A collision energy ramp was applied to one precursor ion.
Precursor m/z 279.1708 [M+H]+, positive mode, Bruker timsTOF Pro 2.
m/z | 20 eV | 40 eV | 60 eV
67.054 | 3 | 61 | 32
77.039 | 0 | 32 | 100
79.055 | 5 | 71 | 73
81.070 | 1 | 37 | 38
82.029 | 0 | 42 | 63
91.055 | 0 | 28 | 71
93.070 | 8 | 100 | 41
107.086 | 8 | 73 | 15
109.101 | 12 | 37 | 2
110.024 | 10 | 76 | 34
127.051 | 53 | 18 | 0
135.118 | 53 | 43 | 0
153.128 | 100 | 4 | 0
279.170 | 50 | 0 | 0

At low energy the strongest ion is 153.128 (C10H17O+), but at high energy 77.039 (C6H5+) outgrows it.
1. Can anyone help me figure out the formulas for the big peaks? 153.128 C10H17O+; 135.118 C10H15+; 127.051 C5H7N2O2+; 110.024 C5H4NO2+; 109.101 C8H13+; 107.086 C8H11+; 93.070 C7H9+; 91.055 C7H7+
2. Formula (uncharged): C15H22N2O3
3. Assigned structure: O=C(Cc1ccon1)NC1CCOC2(CCCCC2)C1
